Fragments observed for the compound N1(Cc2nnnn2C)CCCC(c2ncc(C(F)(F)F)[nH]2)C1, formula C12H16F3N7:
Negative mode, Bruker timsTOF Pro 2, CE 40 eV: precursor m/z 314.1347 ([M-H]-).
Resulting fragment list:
dominant	161.0330 [C6H4F3N2-], 230.0907 [C10H11F3N3-]
intermediate	142.0350, 148.0255 [C5H3F3N2-], 162.0418 [C6H5F3N2-], 174.0414 [C7H5F3N2-], 187.0484 [C8H6F3N2-], 188.0563 [C8H7F3N2-], 190.0789 [C10H9FN3-], 203.0802 [C9H10F3N2-]
minor	175.0511, 210.0846 [C10H10F2N3-]
